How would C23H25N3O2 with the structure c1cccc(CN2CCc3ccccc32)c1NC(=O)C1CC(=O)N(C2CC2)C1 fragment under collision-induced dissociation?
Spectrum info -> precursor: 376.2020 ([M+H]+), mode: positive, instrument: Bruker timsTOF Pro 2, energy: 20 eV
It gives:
ions <- data.frame(productMz = c(70.065, 106.065, 188.071, 257.129, 259.143, 305.130, 307.144, 376.203),
  int = c(84, 25, 645, 175, 35, 26, 42, 999),
  assignment = c("C4H8N+", "C7H8N+", "C11H10NO2+", "C15H17N2O2+", "C15H19N2O2+", "C19H17N2O2+", "C19H19N2O2+", "C23H26N3O2+"))
Ion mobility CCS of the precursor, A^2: 187.2
